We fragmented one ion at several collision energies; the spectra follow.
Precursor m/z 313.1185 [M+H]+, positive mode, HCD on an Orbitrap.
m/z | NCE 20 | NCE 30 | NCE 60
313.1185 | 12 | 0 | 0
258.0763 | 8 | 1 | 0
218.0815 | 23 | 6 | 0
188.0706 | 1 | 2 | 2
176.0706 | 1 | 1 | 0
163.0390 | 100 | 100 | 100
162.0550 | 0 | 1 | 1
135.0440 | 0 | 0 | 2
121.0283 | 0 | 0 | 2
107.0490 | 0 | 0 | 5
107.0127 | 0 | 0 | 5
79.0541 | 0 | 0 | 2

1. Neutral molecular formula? C17H16N2O4
2. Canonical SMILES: O=C(c1cccc2c1OCCO2)N1CC(Oc2ccncc2)C1
